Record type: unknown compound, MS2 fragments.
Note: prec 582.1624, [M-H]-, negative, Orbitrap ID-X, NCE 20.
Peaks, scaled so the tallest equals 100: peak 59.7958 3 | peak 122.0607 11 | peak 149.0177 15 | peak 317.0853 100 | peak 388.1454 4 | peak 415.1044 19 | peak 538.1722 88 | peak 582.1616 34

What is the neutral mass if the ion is [M-H]-? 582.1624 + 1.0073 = 583.1697 Da.
343 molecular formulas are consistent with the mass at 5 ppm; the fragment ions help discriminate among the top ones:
C22H29N7O10S 0.0 ppm, 99%
C33H30ClN3O3S +0.1 ppm, 99%
C16H28F3N7O13 -0.1 ppm, 99%
C32H30N3O4PS +0.4 ppm, 99%
C31H29N5O3S2 -2.6 ppm, 99%
The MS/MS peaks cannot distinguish C31H29N5O3S2 from C22H29N7O10S. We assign C31H29N5O3S2 (-2.6 ppm error, RDBE 20).
Interpretation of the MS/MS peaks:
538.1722 C30H28N5OS2-, loss of carbon dioxide (CO2)
415.1044 C23H19N4S2-, loss of C8H9NO3
149.0177 C7H5N2S-, loss of C24H23N3O3S
122.0607 C7H8NO-, loss of C24H20N4O2S2
Here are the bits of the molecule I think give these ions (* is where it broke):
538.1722 *c1nc(-c2ccc3c(c2)C(=NNc2nc4ccccc4s2)CCC3)sc1CCCOc1ccc(CN)cc1
415.1044 *CCCc1sc(-c2ccc3c(c2)C(=NNc2nc4ccccc4s2)CCC3)nc1*
149.0177 *Nc1nc2ccccc2s1
122.0607 *Oc1ccc(CN)cc1
The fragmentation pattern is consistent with NCc1ccc(OCCCc2sc(-c3ccc4c(c3)C(=NNc3nc5ccccc5s3)CCC4)nc2C(=O)O)cc1, formula C31H29N5O3S2.
WARNING: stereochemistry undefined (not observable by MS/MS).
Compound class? Benzenoids / Tetralins
